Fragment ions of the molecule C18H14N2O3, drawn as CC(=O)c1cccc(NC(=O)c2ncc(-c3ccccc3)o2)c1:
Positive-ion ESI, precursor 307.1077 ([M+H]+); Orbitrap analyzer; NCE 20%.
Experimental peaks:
146.0598 38 | 162.0548 25 | 190.0498 100 | 247.0298 32 | 268.0268 10 | 289.0974 28 | 307.1078 71
